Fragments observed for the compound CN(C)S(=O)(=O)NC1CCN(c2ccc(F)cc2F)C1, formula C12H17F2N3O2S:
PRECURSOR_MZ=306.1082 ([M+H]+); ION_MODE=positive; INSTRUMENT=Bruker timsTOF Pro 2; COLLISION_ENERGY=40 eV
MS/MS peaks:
95.029 3 C6H4F+
127.037 3 C7H5F2+
140.031 18 C7H4F2N+
142.047 100 C7H6F2N+
180.063 21 C10H8F2N+
182.078 8 C10H10F2N+
195.073 22 C10H9F2N2+
261.051 3 C10H11F2N2O2S+
Ion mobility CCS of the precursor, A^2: 159.6
